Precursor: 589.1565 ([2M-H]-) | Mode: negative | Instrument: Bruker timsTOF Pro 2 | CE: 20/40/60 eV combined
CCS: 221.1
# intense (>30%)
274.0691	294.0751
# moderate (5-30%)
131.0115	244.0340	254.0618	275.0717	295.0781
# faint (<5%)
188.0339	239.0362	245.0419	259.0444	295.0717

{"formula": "C15H12F3NO2", "groups": "amide; phenol; benzene ring; aryl fluoride", "smiles": "CN(Cc1cccc(O)c1)C(=O)c1ccc(F)c(F)c1F"}
